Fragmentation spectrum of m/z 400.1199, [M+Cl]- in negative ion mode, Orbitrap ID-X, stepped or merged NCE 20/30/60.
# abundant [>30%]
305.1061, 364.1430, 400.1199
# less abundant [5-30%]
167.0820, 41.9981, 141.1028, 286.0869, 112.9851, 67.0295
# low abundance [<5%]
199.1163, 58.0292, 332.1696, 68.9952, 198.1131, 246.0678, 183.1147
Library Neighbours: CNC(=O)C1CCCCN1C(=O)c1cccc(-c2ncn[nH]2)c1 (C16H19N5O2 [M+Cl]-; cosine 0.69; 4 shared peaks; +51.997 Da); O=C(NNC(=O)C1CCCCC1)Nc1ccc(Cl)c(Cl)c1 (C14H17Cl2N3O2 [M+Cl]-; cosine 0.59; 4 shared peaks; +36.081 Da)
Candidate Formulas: C18H24ClN3O3 (-0.3 ppm), C9H17F6N9 (-1.7 ppm), C12H27F3N3O2PS (-2.4 ppm), C12H25ClN7O2P (+2.5 ppm); 35 CHNOPSFCl formulas within 5 ppm
Formula: C18H24ClN3O3
Fragments: 364.1430 C18H23ClN3O3-; 305.1061 C16H18ClN2O2-; 167.0820 C8H11N2O2-; 141.1028 C7H13N2O-; 67.0295 C3H3N2-; 58.0292 C2H4NO-; 41.9981 CNO-
Groups: amide; benzene ring; aryl chloride
Smiles: CNC(=O)C1(NC(=O)CC(NC(C)=O)c2ccc(Cl)cc2)CCCC1
